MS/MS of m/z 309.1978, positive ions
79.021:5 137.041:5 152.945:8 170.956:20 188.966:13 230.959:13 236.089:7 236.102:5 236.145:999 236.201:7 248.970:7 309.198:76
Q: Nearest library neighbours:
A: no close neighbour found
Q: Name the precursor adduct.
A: [M+H]+
Q: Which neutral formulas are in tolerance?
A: C19H29ClO (-0.6 ppm), C17H25FN2O2 (+1.7 ppm), C15H30FO3P (-3.7 ppm), C12H26ClFN6 (+4.5 ppm), C9H24N8O4 (-5.0 ppm); 9 CHNOPSFCl formulas within 5 ppm
Q: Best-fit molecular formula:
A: C17H25FN2O2
Q: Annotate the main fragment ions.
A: 236.145 C14H19FNO+
Q: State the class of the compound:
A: Benzenoids > Benzene and substituted derivatives > Toluenes
Q: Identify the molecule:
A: CCR2 antagonist 3
Q: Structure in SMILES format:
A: c1(C(=O)N(C)C(CN2CC(O)C2)C(C)C)ccc(F)c(C)c1
Q: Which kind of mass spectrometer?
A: Orbitrap ID-X
Q: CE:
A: NCE 20%
